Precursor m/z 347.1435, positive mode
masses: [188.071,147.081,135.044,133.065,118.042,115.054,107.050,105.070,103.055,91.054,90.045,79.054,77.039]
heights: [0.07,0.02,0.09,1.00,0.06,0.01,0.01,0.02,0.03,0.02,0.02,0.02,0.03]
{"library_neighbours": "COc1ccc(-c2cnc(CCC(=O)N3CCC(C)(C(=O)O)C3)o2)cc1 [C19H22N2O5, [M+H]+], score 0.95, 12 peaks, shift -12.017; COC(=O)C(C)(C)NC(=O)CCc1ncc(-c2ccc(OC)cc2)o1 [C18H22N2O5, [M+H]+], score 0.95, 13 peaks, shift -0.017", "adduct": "[M+H]+", "neutral_mass": "346.1351", "formula": "C18H22N2O3S", "smiles": "COc1ccc(-c2cnc(CCC(=O)N3CCCSCC3)o2)cc1", "name": "3-[5-(4-methoxyphenyl)-1,3-oxazol-2-yl]-1-(1,4-thiazepan-4-yl)propan-1-one", "instrument": "Bruker timsTOF Pro 2", "collision_energy": "60 eV", "ccs": "188.0"}
